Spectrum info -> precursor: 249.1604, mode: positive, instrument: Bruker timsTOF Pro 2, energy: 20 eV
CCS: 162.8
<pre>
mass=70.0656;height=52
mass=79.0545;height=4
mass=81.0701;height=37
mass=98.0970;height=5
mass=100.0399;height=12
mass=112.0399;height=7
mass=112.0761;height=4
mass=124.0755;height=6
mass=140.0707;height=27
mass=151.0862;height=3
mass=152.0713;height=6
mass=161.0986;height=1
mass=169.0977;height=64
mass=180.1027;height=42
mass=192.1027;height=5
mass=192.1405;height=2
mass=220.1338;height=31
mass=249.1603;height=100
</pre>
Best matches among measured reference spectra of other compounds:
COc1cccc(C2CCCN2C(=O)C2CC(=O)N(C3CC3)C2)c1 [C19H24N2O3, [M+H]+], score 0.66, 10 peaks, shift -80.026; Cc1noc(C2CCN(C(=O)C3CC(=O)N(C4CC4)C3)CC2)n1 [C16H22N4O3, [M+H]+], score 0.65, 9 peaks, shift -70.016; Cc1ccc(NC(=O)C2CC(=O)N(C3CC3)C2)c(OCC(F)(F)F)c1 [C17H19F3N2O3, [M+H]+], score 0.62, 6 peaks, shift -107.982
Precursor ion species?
[M+H]+
Assigned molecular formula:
C14H20N2O2
For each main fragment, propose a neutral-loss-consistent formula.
180.1027 C10H14NO2+, 169.0977 C8H13N2O2+, 70.0656 C4H8N+
Structure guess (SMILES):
O=C(NC1CC=CCC1)C1CC(=O)N(C2CC2)C1
Library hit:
N-(cyclohex-3-en-1-yl)-1-cyclopropyl-5-oxopyrrolidine-3-carboxamide
